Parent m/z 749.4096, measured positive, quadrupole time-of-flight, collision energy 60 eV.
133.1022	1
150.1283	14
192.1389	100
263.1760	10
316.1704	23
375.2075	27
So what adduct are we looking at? [2M+H]+
Write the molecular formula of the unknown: C21H27FN2O3
2D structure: C12(C(=O)NCCOc3ccccc3F)CC3CC(CC(NC(C)=O)(C3)C1)C2
